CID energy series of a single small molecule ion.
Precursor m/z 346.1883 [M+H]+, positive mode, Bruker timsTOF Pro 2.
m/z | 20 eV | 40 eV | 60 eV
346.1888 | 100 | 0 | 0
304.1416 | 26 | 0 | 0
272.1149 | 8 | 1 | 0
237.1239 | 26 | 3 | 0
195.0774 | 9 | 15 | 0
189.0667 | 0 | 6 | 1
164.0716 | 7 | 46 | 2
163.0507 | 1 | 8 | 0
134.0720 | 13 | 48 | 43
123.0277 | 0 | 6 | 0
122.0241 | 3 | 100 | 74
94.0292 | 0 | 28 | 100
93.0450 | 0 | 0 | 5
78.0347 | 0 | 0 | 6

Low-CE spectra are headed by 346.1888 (C17H24N5O3+); high-CE spectra are headed by 94.0292 (C5H4NO+).
- Determine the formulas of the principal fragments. 304.1416 C14H18N5O3+, 237.1239 C12H17N2O3+, 195.0774 C9H11N2O3+, 164.0716 C9H10NO2+, 134.0720 C7H8N3+, 122.0241 C6H4NO2+, 94.0292 C5H4NO+
- From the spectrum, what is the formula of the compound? C17H23N5O3
- Proposed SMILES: COC1CC(c2nc(C)n[nH]2)N(C(=O)c2ccnc(OC(C)C)c2)C1
